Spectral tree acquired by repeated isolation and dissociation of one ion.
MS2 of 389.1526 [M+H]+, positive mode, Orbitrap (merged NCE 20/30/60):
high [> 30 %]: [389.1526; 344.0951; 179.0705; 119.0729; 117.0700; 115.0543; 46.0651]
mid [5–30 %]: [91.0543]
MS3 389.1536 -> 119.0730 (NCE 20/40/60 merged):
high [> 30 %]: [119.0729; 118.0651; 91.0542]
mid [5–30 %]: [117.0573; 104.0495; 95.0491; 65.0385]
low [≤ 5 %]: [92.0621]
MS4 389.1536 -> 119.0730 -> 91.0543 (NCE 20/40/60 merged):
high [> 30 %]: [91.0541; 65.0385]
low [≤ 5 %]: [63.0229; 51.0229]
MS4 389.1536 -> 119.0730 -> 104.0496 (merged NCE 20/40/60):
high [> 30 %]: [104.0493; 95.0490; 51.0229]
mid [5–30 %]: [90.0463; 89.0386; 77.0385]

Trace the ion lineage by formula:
C20H25N2O4S+ -(C12H16NO4S)-> C8H9N+ -(CH2N)-> C7H7+
C20H25N2O4S+ -(C12H16NO4S)-> C8H9N+ -(CH3)-> C7H6N+
Formula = C20H24N2O4S
Smiles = c12c(cc(C(=O)O)cc1S(=O)(=O)NCC(c1ccccc1)N(C)C)CCC2
